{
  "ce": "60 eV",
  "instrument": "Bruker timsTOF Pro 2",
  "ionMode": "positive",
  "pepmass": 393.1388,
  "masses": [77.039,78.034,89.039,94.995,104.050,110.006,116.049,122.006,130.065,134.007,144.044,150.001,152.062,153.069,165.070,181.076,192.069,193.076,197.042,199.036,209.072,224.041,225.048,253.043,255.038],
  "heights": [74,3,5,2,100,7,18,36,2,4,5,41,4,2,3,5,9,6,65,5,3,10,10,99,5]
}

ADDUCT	[M+H]+
FORMULA	C21H20N4O2S
SMILES	n1c(-c2cccs2)c(C(=O)N2CCCC3C(=O)NCC32)cn1-c1ccccc1
